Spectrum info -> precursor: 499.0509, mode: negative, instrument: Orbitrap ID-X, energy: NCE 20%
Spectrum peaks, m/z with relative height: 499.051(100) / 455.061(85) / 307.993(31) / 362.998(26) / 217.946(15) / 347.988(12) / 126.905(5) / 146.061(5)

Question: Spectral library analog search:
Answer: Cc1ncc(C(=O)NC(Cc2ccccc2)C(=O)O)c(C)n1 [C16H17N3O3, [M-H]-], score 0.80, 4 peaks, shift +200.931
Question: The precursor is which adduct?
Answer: [M-H]-
Question: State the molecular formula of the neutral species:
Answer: C23H21IN2O3
Question: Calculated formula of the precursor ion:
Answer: C23H20IN2O3-
Question: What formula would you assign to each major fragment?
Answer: 455.061 C22H20IN2O-, 362.998 C15H12IN2O-, 347.988 C15H11INO-, 217.946 C6H5IN-, 146.061 C9H8NO-, 126.905 I-
Question: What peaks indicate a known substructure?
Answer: 126.905 = iodide
Question: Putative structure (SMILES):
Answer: O=C(O)c1cc(I)ccc1NC(=O)C(Cc1ccccc1)NCc1ccccc1
